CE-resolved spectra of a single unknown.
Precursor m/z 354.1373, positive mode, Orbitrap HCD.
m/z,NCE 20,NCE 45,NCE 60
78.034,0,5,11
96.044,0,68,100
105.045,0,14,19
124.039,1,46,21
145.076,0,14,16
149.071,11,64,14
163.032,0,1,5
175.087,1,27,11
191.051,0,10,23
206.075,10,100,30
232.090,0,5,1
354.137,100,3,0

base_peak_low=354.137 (C18H20N5OS+); base_peak_high=96.044 (C5H6NO+)
Which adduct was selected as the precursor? [M+H]+
Write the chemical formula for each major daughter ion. 206.075 C10H12N3S+, 191.051 C9H9N3S+, 175.087 C10H11N2O+, 149.071 C8H9N2O+, 145.076 C9H9N2+, 105.045 C6H5N2+, 96.044 C5H6NO+, 78.034 C5H4N+
Deduce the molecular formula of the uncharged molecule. C18H19N5OS
Propose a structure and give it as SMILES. CCc1cc2c(N3CCN(C(=O)c4ccccn4)CC3)ncnc2s1
